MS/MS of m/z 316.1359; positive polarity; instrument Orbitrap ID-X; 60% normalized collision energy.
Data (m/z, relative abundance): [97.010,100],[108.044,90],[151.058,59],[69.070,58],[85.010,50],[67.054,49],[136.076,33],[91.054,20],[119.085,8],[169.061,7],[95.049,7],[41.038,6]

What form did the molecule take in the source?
[M+H]+
Monoisotopic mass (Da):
315.1293
Neutral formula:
C18H21NO2S
Precursor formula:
C18H22NO2S+
Functional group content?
amide, benzene ring, thiophene
Suggested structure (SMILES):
CCOc1ccc(NC(=O)C2(c3cccs3)CCCC2)cc1
